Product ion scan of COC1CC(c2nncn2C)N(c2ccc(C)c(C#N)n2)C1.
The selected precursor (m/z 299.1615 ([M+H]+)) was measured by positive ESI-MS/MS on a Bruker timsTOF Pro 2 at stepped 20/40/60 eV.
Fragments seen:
strong (>30%): 184.088 [C11H10N3+] 216.115 [C12H14N3O+]
medium (5-30%): 142.053 [C9H6N2+] 157.077 [C10H9N2+] 299.162 [C15H19N6O+]
weak (<5%): 84.056 [C3H6N3+] 117.047 [C7H5N2+] 130.066 156.069 [C10H8N2+] 169.064
